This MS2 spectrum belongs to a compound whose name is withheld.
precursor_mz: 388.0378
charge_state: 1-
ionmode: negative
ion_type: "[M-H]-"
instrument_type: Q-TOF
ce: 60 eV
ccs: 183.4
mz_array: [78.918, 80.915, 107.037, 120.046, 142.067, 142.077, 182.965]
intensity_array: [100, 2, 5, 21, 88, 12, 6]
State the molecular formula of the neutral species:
C16H18BrF2NO3
Identify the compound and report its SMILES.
O=C(O)CC(NC(=O)C1CCC(F)(F)CC1)c1cccc(Br)c1
